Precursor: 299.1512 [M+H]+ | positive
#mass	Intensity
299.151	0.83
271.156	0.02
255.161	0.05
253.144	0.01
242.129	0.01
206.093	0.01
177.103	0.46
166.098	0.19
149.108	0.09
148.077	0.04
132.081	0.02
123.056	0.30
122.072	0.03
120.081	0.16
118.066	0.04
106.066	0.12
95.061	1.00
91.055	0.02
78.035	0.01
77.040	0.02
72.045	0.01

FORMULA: C16H18N4O2
SMILES: Cc1cc(CC(=O)N2CCN(c3ccccc3)C(=O)C2)n[nH]1
INSTRUMENT: Bruker timsTOF Pro 2
COLLISION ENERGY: stepped 20/40/60 eV
CCS: 172.7
